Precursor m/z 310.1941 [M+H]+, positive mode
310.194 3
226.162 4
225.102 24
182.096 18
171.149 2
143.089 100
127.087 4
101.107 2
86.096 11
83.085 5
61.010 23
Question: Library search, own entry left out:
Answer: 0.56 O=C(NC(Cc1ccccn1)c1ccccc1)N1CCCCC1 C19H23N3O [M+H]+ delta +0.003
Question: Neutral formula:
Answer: C16H27N3OS
Question: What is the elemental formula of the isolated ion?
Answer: C16H28N3OS+
Question: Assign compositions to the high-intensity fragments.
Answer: 226.162 C13H24NS+; 143.089 C8H15S+; 86.096 C5H12N+; 83.085 C6H11+; 61.010 C2H5S+
Question: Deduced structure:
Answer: C1CCCC(SCCNC2(c3noc(C)n3)CCCC2)C1
Question: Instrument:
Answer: Orbitrap ID-X
Question: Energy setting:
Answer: NCE 20
